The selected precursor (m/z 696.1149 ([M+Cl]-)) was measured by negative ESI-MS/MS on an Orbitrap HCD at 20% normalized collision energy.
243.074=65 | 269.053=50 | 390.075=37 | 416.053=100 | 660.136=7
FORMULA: C32H23ClF3N7O4
FRAGMENTS: 660.136 C32H22ClF3N7O4-
NEUTRAL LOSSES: ClH (hydrogen chloride) to 660.136
RDBE: 23
GROUPS: amide, urea, benzene ring, pyridine, trifluoromethyl, aryl chloride
SMILES: O=C(Nc1cccc(-c2nc(-c3ccc(NC(=O)c4cccnc4)cc3Cl)no2)c1)Nc1ccc(NC(=O)C2CC2)c(C(F)(F)F)c1
NAME: EGFR-IN-8
